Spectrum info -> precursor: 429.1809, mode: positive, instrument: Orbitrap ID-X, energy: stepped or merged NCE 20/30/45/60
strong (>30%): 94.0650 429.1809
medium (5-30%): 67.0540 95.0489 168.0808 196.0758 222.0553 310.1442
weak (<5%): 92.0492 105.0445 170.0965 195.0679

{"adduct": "[M+H]+", "neutral_mass": "428.1736", "formula": "C26H24N2O4", "fragments": "310.1442 C19H20NO3+, 196.0758 C13H10NO+, 95.0489 C6H7O+, 94.0650 C6H8N+, 67.0540 C5H7+", "rdbe": "16", "class": "Organooxygen compounds / Carbonyl compounds", "smiles": "O=C(Nc1ccccc1)Nc1ccc(-c2ccc(C(=O)C3CCCC3C(=O)O)cc2)cc1"}
